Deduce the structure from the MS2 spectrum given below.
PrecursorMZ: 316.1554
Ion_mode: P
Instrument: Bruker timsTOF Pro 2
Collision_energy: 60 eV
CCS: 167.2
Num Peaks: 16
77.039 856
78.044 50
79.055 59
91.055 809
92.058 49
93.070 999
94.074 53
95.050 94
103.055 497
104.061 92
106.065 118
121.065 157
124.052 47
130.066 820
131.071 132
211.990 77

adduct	[M+H]+
fragments	130.066 C9H8N+, 121.065 C8H9O+, 106.065 C7H8N+, 103.055 C8H7+, 95.050 C6H7O+, 93.070 C7H9+, 91.055 C7H7+, 77.039 C6H5+
diagnostic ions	91.055 = benzyl/tropylium, 77.039 = phenyl
formula	C18H21NO4
smiles	Cc1ccc(C2COCCN2Cc2ccccc2CC(=O)O)o1
